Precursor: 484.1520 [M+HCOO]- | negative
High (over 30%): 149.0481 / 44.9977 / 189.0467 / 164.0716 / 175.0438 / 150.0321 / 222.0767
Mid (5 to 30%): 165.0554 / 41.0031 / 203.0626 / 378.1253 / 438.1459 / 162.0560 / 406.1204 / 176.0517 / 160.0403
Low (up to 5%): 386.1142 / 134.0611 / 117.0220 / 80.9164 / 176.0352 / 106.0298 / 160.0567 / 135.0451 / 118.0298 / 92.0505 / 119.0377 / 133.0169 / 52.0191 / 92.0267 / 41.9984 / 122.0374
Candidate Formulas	C15H23F6N3O5 (-0.9 ppm), C23H22FN3O5 (-1.3 ppm), C17H26N7O3PS (-4.0 ppm), C18H32Cl2N3O3P (-4.6 ppm); 106 CHNOPSFCl formulas within 5 ppm
Formula	C23H22FN3O5
Smiles	COc1cc(C(C)=O)ccc1OCC(=O)NCCn1nc(-c2ccc(F)cc2)ccc1=O
Instrument	Orbitrap ID-X, MSn scans merged into one pseudo-MS2
Collision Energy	NCE 15/20/40/60 merged
